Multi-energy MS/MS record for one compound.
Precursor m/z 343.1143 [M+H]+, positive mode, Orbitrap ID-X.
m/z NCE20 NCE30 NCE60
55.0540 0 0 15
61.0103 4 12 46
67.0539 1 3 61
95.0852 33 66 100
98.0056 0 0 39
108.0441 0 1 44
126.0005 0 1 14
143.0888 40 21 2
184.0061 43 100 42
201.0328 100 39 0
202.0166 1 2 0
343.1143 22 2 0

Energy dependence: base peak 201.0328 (C7H9N2O3S+) at low CE -> 95.0852 (C7H11+) at high CE.
Question: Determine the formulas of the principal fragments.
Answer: 201.0328 C7H9N2O3S+, 184.0061 C7H6NO3S+, 143.0888 C8H15S+, 126.0005 C5H4NOS+, 108.0441 C6H6NO+, 98.0056 C4H4NS+, 95.0852 C7H11+, 67.0539 C5H7+
Question: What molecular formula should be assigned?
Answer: C15H22N2O3S2
Question: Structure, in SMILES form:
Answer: CSCC1CCC(NC(=O)c2ncccc2S(C)(=O)=O)CC1
